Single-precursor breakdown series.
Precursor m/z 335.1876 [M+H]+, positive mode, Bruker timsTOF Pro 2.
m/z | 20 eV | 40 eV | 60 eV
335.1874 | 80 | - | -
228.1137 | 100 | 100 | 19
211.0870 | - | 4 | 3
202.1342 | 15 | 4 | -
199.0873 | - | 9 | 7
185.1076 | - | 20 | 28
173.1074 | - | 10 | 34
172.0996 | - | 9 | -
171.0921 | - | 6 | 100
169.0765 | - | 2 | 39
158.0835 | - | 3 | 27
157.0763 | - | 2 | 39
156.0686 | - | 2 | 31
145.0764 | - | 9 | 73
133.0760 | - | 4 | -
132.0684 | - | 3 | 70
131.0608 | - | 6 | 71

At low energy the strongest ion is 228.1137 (C13H14N3O+), but at high energy 171.0921 (C11H11N2+) outgrows it.
FORMULA: C20H22N4O
SMILES: Cc1cccc(NC(=O)N2CCCC(c3nc4ccccc4[nH]3)C2)c1
